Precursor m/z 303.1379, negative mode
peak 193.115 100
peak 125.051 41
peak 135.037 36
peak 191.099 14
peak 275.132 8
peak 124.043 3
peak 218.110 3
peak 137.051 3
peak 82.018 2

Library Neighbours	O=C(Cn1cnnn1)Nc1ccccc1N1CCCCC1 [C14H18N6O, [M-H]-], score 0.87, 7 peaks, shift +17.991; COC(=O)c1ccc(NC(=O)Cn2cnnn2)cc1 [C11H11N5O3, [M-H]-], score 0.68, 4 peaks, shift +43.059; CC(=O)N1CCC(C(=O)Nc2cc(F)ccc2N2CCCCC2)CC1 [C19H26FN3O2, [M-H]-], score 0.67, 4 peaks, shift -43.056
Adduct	[M-H]-
Candidate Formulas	C14H17FN6O (+1.3 ppm), C8H19F3N6O3 (-6.2 ppm), C16H23F3S (-6.8 ppm); 30 CHNOPSFCl formulas within 10 ppm
Formula	C14H17FN6O
Rdbe	9
Groups	amide, aniline nitrogen, benzene ring, piperidine, aryl fluoride
Smiles	O=C(Cn1cnnn1)Nc1cc(F)ccc1N1CCCCC1
Instrument	Bruker timsTOF Pro 2
Collision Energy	40 eV
